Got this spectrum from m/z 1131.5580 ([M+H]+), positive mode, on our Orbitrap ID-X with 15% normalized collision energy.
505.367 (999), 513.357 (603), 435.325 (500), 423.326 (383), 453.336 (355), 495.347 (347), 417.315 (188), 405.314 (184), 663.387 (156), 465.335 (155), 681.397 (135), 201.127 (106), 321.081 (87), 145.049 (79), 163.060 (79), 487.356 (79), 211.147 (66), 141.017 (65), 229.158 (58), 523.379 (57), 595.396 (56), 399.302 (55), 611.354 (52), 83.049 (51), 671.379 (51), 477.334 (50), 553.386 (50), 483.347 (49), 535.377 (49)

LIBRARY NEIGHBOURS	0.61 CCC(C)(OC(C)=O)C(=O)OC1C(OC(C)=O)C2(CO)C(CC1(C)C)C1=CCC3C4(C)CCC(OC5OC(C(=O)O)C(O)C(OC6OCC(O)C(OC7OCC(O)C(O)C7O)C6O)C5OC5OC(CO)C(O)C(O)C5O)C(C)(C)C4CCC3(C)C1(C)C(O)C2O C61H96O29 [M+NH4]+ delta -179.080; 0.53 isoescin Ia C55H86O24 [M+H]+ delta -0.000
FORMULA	C55H86O24
PRECURSOR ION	C55H87O24+
FRAGMENTS	681.397 C40H57O9+; 513.357 C32H49O5+; 495.347 C32H47O4+
NP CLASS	Terpenoids / Triterpenoids
SMILES	CC=C(C)C(=O)OC1C(OC(C)=O)C2(CO)C(O)CC3(C)C(=CCC4C5(C)CCC(OC6OC(C(=O)O)C(OC7OC(CO)C(O)C(O)C7O)C(O)C6OC6OC(CO)C(O)C(O)C6O)C(C)(CO)C5CCC43C)C2CC1(C)C
NAME	beta-Escin
MAIN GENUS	Aesculus
